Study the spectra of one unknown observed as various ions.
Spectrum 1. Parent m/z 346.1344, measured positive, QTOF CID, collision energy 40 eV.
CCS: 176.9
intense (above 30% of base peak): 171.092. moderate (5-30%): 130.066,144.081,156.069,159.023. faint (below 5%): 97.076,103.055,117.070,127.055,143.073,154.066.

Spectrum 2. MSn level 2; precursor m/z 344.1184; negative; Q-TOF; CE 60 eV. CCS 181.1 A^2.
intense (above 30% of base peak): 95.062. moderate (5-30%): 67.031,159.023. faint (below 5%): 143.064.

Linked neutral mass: 345.1271 from 346.1344 as [M+H]+, 345.1257 from 344.1184 as [M-H]-
Write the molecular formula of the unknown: C16H19N5O2S. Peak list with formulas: from the [M-H]- precursor, 159.023 C5H7N2O2S-; 95.062 C5H7N2-; 67.031 C3H3N2-. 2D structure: CCn1cc(S(=O)(=O)NC(C)c2cccc(-n3cccn3)c2)cn1. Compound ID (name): 1-ethyl-N-{1-[3-(1H-pyrazol-1-yl)phenyl]ethyl}-1H-pyrazole-4-sulfonamide.
